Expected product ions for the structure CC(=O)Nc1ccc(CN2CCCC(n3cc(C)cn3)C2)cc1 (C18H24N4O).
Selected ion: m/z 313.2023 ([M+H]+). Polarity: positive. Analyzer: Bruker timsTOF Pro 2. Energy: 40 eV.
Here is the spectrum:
106.066	100
84.081	11
148.076	7
